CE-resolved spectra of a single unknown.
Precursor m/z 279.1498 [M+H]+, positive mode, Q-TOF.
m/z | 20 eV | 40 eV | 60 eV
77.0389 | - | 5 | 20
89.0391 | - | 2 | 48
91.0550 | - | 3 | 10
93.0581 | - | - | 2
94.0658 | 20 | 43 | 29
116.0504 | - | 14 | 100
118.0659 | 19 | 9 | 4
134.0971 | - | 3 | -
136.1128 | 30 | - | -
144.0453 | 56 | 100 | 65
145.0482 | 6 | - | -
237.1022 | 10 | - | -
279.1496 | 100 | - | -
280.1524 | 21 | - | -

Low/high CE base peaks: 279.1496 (C18H19N2O+) / 116.0504 (C8H6N+).
FRAGMENTS: 144.0453 C9H6NO+, 136.1128 C9H14N+, 118.0659 C8H8N+, 116.0504 C8H6N+, 94.0658 C6H8N+, 91.0550 C7H7+, 77.0389 C6H5+
FORMULA: C18H18N2O
SMILES: CC(C)c1ccc(NC(=O)c2c[nH]c3ccccc23)cc1
NAME: N-[4-(propan-2-yl)phenyl]-1H-indole-3-carboxamide
